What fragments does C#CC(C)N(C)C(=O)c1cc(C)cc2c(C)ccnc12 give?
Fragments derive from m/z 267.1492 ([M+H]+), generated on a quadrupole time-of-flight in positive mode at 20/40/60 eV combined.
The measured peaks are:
116.0511 26
127.0547 74 C10H7+
128.0616 188
129.0700 120
141.0578 74 C10H7N+
154.0657 102 C11H8N+
156.0815 344 C11H10N+
184.0764 999 C12H10NO+
267.1500 55 C17H19N2O+
CCS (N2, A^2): 164.6
